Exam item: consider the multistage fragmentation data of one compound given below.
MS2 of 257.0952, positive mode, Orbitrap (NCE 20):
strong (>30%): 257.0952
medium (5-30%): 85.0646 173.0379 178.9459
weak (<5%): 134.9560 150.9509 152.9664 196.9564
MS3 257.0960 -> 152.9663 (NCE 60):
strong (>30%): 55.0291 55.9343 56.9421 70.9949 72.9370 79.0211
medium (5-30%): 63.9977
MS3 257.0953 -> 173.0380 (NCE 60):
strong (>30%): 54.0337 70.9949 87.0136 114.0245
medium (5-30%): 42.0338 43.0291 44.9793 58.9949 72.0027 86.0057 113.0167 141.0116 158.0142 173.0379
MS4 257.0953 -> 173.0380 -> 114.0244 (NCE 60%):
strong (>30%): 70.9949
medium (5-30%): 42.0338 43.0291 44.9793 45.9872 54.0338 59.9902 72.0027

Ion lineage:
C11H17N2O3S+ -(C5H8O)-> C6H9N2O2S+ -(C2H3O2)-> C4H6N2S+
Adduct	[M+H]+
Formula	C11H16N2O3S
Smiles	COC(=O)c1sc(NCC2CCCO2)nc1C
